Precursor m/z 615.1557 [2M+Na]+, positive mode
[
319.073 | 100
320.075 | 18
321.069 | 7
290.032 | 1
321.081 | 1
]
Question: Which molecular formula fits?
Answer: C13H16N2O4S
Question: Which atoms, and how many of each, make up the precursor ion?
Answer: C26H32N4NaO8S2+
Question: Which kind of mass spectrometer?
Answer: Bruker timsTOF Pro 2
Question: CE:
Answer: 20/40/60 eV combined
Question: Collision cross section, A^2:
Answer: 240.3
